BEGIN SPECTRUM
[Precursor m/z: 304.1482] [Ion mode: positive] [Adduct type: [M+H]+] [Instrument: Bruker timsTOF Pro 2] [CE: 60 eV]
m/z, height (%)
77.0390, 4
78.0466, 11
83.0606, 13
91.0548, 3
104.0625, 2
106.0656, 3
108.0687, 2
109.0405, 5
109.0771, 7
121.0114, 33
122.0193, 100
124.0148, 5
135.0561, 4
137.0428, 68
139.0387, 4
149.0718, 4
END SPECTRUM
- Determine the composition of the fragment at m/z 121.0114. C7H5S+
- Molecular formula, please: C16H21N3OS
- Number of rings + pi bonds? 8
- SMILES: CSc1ccc(CNC(=O)c2c(C)n[nH]c2C(C)C)cc1
